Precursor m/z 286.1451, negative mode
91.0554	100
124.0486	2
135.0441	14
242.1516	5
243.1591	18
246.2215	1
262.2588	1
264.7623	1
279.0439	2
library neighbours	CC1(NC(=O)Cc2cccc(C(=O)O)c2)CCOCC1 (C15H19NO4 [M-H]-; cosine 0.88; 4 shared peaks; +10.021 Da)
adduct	[M-H]-
formula	C17H21NO3
fragments	135.0441 C8H7O2-; 91.0554 C7H7-
name	3-{[({bicyclo[2.2.1]heptan-1-yl}methyl)carbamoyl]methyl}benzoic acid
smiles	O=C(Cc1cccc(C(=O)O)c1)NCC12CCC(CC1)C2
instrument	Bruker timsTOF Pro 2
collision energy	40 eV
ccs	176.9
